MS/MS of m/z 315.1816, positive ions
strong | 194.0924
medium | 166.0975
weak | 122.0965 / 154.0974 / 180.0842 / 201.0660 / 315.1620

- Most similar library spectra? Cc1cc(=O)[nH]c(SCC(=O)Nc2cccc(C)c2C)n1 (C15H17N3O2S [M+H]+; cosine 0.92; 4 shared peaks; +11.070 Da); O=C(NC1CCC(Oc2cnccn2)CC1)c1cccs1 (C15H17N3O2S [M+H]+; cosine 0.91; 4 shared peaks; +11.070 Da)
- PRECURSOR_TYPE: [M+H]+
- Anyone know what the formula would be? C17H22N4O2
- Peak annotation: 194.0924 C9H12N3O2+; 166.0975 C8H12N3O+
- How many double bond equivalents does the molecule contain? 9
- Groups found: amide, benzene ring, pyrimidine
- What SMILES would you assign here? CCc1nc(N)n(CC(=O)Nc2cccc(C)c2C)c(=O)c1C
- Instrument: Orbitrap ID-X
- CE: 30% (normalized)
